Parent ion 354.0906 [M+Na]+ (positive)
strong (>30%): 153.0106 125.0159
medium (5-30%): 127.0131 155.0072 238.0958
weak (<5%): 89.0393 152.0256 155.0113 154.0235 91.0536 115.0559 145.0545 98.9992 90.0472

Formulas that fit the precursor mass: C10H19F2N3O5S (+0.1 ppm), C15H22ClNO3S (+1.5 ppm), C21H14FNO2 (+1.6 ppm), C14H22NO4PS (+2.0 ppm), C8H16F3N7O2S (-7.4 ppm); 66 CHNOPSFCl formulas within 10 ppm
Neutral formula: C15H22ClNO3S
Key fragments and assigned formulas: 153.0106 C8H6ClO+, 152.0256 C8H7ClN+, 125.0159 C7H6Cl+, 89.0393 C7H5+
Motif-indicating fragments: 125.0159 = chlorobenzyl
Annotated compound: 4-chloro-N-[1-(ethanesulfonyl)propan-2-yl]-N-ethyl-2-methylbenzamide
Translate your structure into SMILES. CCN(C(=O)c1ccc(Cl)cc1C)C(C)CS(=O)(=O)CC
Instrument: Bruker timsTOF Pro 2
Collision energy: 60 eV
CCS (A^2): 182.7
